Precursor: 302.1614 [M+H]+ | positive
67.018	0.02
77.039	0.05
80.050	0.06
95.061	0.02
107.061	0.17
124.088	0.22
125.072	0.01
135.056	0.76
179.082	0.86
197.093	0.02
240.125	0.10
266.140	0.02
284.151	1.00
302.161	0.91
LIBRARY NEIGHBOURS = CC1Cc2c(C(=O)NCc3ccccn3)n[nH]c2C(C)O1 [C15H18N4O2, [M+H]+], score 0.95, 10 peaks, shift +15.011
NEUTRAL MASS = 301.1539
FORMULA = C15H19N5O2
FRAGMENTS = 284.151 C15H18N5O+, 179.082 C9H11N2O2+, 135.056 C7H7N2O+
GROUPS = amide; pyrazole; pyrimidine
SMILES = Cc1cnc(CNC(=O)c2n[nH]c3c2CC(C)OC3C)nc1
NAME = rac-(5R,7S)-5,7-dimethyl-N-[(5-methylpyrimidin-2-yl)methyl]-1H,4H,5H,7H-pyrano[3,4-c]pyrazole-3-carboxamide
INSTRUMENT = Bruker timsTOF Pro 2
COLLISION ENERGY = stepped 20/40/60 eV
CCS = 175.2
